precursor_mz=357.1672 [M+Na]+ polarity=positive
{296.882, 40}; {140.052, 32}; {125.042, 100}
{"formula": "C19H26O5", "instrument": "Orbitrap ID-X", "collision_energy": "NCE 20%"}
